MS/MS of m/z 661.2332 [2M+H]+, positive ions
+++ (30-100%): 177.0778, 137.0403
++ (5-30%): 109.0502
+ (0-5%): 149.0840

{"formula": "C16H15FN4O3", "fragments": "109.0502 C4H5N4+", "smiles": "Fc1ccc(C(=O)OCCc2c(C)[nH]c3ncnn3c2=O)c(C)c1", "instrument": "Bruker timsTOF Pro 2", "collision_energy": "60 eV", "ccs": "238.6"}
